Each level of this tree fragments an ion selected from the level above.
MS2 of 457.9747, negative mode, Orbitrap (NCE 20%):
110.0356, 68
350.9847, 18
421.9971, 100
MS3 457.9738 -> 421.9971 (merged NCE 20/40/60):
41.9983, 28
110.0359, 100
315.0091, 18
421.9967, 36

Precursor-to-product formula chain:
C17H12Cl4N5O2- -(ClH)-> C17H11Cl3N5O2-
adduct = [M+Cl]-
formula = C17H12Cl3N5O2
class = Benzene and substituted derivatives / Benzophenones
smiles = NC(=O)c1nnn(Cc2cc(Cl)c(C(=O)c3ccc(Cl)cc3)c(Cl)c2)c1N
name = Carboxyamidotriazole
